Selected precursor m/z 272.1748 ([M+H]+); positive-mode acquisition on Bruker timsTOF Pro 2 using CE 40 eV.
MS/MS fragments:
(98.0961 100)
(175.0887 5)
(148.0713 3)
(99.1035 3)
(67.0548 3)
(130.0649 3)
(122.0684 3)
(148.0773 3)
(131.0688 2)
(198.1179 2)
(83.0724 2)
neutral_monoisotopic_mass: 271.1685. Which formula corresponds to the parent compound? C16H21N3O. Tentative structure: CCC1(C(=O)Nc2ccc3[nH]c(C)cc3c2)CCCN1. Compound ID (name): 2-ethyl-N-(2-methyl-1H-indol-5-yl)pyrrolidine-2-carboxamide.
